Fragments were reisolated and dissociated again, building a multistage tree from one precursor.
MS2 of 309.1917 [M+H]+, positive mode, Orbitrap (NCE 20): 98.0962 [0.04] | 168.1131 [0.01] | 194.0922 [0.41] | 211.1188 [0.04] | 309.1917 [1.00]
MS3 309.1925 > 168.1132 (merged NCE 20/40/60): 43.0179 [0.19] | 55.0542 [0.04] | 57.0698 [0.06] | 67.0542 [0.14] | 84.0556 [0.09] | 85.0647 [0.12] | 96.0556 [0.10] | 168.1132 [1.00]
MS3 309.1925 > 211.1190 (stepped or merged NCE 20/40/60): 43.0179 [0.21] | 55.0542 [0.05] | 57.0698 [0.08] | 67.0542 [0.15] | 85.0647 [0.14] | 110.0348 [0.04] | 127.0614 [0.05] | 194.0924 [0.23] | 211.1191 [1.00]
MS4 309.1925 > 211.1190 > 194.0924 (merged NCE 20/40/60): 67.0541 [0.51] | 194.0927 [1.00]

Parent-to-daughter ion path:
C15H25N4O3+ -(C7H11NO2)-> C8H14N3O+
C15H25N4O3+ -(C6H10O)-> C9H15N4O2+ -(H3N)-> C9H12N3O2+
Formula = C15H24N4O3
Smiles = O=C(Nc1cnn(CC2CCCO2)c1)NC1CCC(O)CC1
